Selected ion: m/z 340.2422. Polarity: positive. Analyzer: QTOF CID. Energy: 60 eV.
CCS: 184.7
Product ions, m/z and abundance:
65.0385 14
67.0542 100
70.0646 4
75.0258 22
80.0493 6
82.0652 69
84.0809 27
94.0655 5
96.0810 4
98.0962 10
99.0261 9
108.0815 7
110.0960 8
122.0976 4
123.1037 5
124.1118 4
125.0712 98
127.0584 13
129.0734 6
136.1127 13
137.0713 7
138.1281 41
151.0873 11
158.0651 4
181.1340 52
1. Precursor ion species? [M+H]+
2. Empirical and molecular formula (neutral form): C18H33N3OS
3. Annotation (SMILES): C=C(C)CN1CCC(NC(=O)N(C)C2CCC(SCC)C2)CC1
4. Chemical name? 3-[3-(ethylsulfanyl)cyclopentyl]-3-methyl-1-[1-(2-methylprop-2-en-1-yl)piperidin-4-yl]urea
